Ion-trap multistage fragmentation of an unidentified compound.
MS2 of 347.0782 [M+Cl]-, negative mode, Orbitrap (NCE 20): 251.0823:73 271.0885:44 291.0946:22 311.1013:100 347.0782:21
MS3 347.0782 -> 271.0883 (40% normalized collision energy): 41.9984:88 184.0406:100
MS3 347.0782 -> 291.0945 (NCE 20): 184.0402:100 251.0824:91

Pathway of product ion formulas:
C15H15ClF3N2O2- -(ClF2H3)-> C15H12FN2O2-
C15H15ClF3N2O2- -(ClFH2)-> C15H13F2N2O2-
{"formula": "C15H15F3N2O2", "smiles": "c12ccccc1CC(C(=O)NCCCC#N)C(C(F)(F)F)O2"}
